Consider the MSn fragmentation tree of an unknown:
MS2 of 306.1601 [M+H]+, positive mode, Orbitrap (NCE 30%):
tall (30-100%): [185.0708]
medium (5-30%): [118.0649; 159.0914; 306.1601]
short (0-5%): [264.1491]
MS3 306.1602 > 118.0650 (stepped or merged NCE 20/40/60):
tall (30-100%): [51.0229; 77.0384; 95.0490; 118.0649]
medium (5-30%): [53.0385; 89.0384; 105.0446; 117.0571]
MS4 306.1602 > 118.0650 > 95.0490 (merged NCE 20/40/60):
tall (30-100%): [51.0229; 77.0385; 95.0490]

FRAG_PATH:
C19H20N3O+ -(C11H12N2O)-> C8H8N+
FORMULA: C19H19N3O
SMILES: CCc1ccccc1NC(=O)c1cnn(-c2ccccc2)c1C
